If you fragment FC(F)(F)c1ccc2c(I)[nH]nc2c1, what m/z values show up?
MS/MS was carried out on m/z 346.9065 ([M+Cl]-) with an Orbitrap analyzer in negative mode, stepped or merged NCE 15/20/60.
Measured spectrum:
above 30% of base peak: 126.905 [I-] 310.930 [C8H3F3IN2-]
5-30%: 183.018 [C8H2F3N2-] 184.026 [C8H3F3N2-]
below 5%: 115.030 [C7H3N2-]
